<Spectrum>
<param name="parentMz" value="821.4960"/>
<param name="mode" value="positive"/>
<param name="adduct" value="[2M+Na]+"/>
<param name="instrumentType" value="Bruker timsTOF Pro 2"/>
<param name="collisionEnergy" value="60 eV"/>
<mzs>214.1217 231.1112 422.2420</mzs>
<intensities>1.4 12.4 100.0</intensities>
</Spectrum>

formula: C23H33N3O3
groups: lactam, methoxy, urea, benzene ring, pyrrolidine
smiles: COc1cccc(CC2CCCN2C(=O)NC2CCN(C3CCCCC3)C2=O)c1
name: N-(1-cyclohexyl-2-oxopyrrolidin-3-yl)-2-[(3-methoxyphenyl)methyl]pyrrolidine-1-carboxamide
